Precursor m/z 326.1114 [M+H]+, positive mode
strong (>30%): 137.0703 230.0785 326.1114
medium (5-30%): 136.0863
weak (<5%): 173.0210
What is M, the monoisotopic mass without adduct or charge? 325.1038
Predicted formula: C15H14F3N3O2
Anyone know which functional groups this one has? amide, benzene ring, trifluoromethyl
Enter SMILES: O=C(NCCCn1ncccc1=O)c1ccc(C(F)(F)F)cc1
MS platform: Orbitrap ID-X
Collision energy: 20% (normalized)
